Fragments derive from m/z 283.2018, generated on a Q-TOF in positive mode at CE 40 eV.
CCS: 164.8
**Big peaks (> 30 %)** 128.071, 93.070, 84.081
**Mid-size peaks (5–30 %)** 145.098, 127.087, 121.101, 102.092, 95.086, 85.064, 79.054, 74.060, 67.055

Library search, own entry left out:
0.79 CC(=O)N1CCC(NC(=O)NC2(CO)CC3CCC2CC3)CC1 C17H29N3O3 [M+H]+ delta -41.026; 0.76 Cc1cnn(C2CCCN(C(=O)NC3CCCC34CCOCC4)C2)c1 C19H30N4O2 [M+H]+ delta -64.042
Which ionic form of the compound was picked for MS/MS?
[M+H]+
What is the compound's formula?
C15H26N2O3
Which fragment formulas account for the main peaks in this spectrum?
145.098 C6H13N2O2+; 128.071 C6H10NO2+; 95.086 C7H11+; 93.070 C7H9+; 84.081 C5H10N+
Does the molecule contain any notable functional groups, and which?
alcohol; urea; piperidine
In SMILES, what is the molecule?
O=C(NC1CCOC2(CCCC2)C1)N1CCCC(O)C1
